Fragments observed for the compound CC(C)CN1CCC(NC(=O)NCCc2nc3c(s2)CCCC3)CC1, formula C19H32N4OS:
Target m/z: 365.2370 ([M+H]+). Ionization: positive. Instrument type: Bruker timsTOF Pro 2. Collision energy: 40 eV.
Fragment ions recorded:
#质荷比;相对强度;归属
183.150;999;C10H19N2O+
209.074;378;C10H13N2OS+
140.144;206;C9H18N+
166.069;159;C9H12NS+
127.087;127;C6H11N2O+
183.095;121;C9H15N2S+
154.069;119;C8H12NS+
84.081;84;C5H10N+
